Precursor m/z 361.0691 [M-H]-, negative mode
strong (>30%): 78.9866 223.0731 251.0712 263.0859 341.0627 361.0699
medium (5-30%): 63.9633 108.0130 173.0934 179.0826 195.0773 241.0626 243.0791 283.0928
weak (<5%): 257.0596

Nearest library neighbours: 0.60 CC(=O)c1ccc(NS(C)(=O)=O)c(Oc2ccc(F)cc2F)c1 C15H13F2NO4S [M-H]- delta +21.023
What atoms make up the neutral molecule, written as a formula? C11H17F3N2O6S
Losses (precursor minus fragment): FH (hydrogen fluoride) to 341.0627
Tentative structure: CS(=O)(=O)N(CC(=O)O)CC1CN(C(=O)CC(F)(F)F)CCO1
Instrument: Bruker timsTOF Pro 2
Which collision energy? 20/40/60 eV combined
Collision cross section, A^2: 169.1
